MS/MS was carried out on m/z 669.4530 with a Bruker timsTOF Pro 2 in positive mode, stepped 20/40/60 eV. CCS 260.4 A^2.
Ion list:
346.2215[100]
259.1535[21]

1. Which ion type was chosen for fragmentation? [2M+Na]+
2. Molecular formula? C16H29N5O2
3. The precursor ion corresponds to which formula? C32H58N10NaO4+
4. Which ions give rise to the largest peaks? 346.2215 C16H29N5NaO2+; 259.1535 C12H20N4NaO+
5. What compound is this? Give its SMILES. CCCn1c(C)nnc1CN1CCCC(O)(CC(=O)N(C)C)C1
